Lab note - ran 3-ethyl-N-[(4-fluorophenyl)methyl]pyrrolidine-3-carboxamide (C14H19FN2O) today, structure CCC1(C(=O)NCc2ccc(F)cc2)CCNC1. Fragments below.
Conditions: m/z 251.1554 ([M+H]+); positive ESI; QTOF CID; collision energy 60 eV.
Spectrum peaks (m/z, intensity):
> 30 %: 83.030 98.097 [C6H12N+] 109.046 [C7H6F+]
5–30 %: 68.051 [C4H6N+] 69.059 [C4H7N+] 81.070 [C6H9+] 89.039 [C7H5+] 96.083 [C6H10N+]
≤ 5 %: 70.067 [C4H8N+] 79.055 82.067 [C5H8N+] 83.074 [C5H9N+]
